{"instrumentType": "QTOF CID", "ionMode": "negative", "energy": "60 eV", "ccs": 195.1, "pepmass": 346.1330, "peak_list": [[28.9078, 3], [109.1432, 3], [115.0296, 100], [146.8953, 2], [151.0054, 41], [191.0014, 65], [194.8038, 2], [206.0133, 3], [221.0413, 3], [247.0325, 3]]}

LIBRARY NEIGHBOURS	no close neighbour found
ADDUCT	[M-H]-
FORMULA	C18H22ClN3O2
SMILES	N#Cc1ccc(NC(=O)CCN2CCOCC23CCCC3)cc1Cl
